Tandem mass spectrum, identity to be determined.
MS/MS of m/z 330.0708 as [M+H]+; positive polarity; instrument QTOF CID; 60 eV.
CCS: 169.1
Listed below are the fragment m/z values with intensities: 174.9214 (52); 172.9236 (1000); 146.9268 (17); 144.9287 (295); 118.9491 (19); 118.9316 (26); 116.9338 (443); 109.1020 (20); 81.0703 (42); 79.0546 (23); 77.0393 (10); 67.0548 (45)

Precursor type [M+H]+; M(neutral) = 330.0708 - 1.0073 = 329.0635 Da.
Elemental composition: C14H20BrNO3, +2.6 ppm, RDBE 5.
Major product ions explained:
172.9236 C5H2BrO2+, loss of C9H19NO
144.9287 C4H2BrO+, loss of C10H19NO2
116.9338 C3H2Br+, loss of C11H19NO3
81.0703 C6H9+, loss of C8H12BrNO3
67.0548 C5H7+, loss of C9H14BrNO3
Suggested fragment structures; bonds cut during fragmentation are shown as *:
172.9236 *C(=O)c1coc(Br)c1
144.9287 *c1coc(Br)c1
67.0548 *C1(*)CCCC1
Match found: C14H20BrNO3 / COCCC1(CNC(=O)c2coc(Br)c2)CCCC1
